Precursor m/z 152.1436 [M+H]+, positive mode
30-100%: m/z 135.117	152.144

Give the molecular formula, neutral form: C10H17N
Exercise: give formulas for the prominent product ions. 135.117 C10H15+
Which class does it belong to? Organonitrogen compounds / Amines
Which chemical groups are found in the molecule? primary amine
Compound: amantadine
Top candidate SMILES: NC12CC3CC(CC(C3)C1)C2
Which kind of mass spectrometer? Orbitrap ID-X
CE: 20% (normalized)
